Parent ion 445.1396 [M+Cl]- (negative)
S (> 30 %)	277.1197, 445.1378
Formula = C20H22N6O4
Rdbe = 13
Name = A2AR-agonist-1
Smiles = OCC1OC(n2cnc3c(NCCc4c[nH]c5ccccc45)ncnc32)C(O)C1O
Instrument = Orbitrap ID-X
Collision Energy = NCE 20
